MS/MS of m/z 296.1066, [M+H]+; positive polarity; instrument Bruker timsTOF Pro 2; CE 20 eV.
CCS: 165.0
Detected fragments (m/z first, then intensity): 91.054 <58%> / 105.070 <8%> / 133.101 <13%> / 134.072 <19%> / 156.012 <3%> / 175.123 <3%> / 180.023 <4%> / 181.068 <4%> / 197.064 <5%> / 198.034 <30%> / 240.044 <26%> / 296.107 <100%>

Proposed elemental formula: C13H17N3O3S. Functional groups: aniline nitrogen; sulfonamide; benzene ring. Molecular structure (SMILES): Cc1nc(NS(=O)(=O)c2ccccc2C(C)(C)C)no1.
